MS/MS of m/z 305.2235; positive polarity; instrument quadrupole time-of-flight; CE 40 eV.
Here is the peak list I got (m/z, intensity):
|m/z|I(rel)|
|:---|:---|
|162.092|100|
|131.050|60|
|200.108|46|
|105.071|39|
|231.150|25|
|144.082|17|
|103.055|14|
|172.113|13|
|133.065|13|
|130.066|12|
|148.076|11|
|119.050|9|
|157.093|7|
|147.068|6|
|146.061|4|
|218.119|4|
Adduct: [M+H]+
Precursor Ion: C18H29N2O2+
Fragments: 231.150 C14H19N2O+, 200.108 C13H14NO+, 162.092 C10H12NO+, 131.050 C9H7O+, 105.071 C8H9+
Formula: C18H28N2O2
Smiles: CNC(=O)c1cccc(CCNC2CC(C)(C)OC2(C)C)c1
Name: N-methyl-3-{2-[(2,2,5,5-tetramethyloxolan-3-yl)amino]ethyl}benzamide
